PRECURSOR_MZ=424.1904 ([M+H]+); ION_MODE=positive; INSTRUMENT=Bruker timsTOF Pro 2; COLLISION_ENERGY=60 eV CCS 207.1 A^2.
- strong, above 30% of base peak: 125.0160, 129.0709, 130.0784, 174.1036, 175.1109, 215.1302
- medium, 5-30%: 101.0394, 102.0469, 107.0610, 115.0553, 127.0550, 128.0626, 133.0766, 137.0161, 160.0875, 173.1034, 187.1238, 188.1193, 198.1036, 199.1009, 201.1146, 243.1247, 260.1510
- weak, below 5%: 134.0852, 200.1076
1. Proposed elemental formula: C23H26ClN5O
2. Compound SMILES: Cc1cc(C)nc(-n2nc(C)c(CC(=O)NCC3(c4ccccc4Cl)CC3)c2C)n1
